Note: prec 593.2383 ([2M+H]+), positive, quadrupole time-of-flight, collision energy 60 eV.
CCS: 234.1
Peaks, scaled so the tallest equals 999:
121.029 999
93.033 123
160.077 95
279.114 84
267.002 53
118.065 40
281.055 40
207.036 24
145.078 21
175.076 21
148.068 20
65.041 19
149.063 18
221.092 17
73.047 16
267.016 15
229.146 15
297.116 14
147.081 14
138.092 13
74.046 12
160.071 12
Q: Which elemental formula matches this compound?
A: C17H16N2O3
Q: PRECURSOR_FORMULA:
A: C34H33N4O6+
Q: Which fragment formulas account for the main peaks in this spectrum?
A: 160.077 C10H10NO+; 121.029 C7H5O2+; 93.033 C6H5O+
Q: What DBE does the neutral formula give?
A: 11
Q: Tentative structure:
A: O=C1CC(CNC(=O)c2cccc(O)c2)c2ccccc2N1
